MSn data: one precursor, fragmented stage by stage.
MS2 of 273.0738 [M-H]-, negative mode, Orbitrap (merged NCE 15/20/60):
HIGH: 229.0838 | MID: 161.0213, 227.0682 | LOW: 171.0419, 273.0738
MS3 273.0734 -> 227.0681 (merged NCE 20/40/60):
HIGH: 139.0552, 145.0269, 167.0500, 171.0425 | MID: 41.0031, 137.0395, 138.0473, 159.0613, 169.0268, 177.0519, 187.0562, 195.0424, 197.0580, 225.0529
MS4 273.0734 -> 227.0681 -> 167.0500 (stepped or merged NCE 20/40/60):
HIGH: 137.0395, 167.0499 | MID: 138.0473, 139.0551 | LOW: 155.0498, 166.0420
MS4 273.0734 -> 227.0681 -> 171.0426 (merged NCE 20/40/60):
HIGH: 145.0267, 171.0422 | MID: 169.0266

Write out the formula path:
C13H12F3O3- -(CH2O2)-> C12H10F3O- -(F3H3)-> C12H7O-
C13H12F3O3- -(CH2O2)-> C12H10F3O- -(C3H4O)-> C9H6F3-
Q: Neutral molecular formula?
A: C13H13F3O3
Q: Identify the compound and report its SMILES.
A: O=C(O)C1(c2cccc(C(F)(F)F)c2)CCOCC1
